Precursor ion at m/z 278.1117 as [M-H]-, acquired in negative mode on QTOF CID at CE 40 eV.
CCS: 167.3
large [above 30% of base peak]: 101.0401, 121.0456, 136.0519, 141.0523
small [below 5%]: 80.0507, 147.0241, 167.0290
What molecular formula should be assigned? C14H15F2N3O
Key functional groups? amide, benzene ring, pyrazole
Write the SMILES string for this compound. Cc1n[nH]c(NC(=O)Cc2cccc(C(F)F)c2)c1C
